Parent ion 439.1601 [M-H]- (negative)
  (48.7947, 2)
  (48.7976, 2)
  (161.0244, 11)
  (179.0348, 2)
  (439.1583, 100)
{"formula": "C21H28O10", "fragments": "161.0244 C9H5O3-", "instrument": "Orbitrap ID-X", "collision_energy": "NCE 20"}
